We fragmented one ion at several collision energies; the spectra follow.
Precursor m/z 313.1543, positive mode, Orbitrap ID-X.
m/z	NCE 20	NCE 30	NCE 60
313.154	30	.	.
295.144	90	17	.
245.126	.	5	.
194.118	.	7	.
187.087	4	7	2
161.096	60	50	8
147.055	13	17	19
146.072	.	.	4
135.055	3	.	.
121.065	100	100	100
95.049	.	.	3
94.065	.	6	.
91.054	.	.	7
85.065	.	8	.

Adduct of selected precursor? [M+H]+
Product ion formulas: 295.144 C18H19N2O2+, 161.096 C11H13O+, 147.055 C8H7N2O+, 121.065 C8H9O+
What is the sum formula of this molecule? C18H20N2O3
Putative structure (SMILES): COc1ccc(CC(C)(O)CNc2nc3ccccc3o2)cc1
